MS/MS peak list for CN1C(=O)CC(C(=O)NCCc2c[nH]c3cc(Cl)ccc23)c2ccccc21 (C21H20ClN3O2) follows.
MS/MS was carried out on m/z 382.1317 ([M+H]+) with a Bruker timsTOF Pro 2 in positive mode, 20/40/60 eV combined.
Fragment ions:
115.0547 4
117.0580 7
132.0812 16
142.0655 4
143.0733 55
145.0526 3
160.0761 51
178.0423 100
188.0714 5
205.0977 8
382.1326 27
